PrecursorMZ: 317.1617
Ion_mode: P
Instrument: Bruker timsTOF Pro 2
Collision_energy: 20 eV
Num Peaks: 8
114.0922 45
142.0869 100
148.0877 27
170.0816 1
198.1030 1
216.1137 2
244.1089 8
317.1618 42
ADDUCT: [M+H]+
FORMULA: C16H20N4O3
GROUPS: amide; pyridine
SMILES: C(C)c1cccnc1-c1noc(C2CCC(C(=O)N(C)C)O2)n1
